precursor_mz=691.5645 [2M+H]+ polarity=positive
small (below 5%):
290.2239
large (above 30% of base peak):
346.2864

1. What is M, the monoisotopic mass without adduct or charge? 345.2780
2. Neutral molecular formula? C21H35N3O
3. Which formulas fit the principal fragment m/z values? 346.2864 C21H36N3O+
4. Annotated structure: Cc1nn(CC(C)C)c(C)c1CC(=O)N1CC2(C)CC1CC(C)(C)C2
5. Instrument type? Bruker timsTOF Pro 2
6. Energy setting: 20/40/60 eV combined
7. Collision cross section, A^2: 278.4
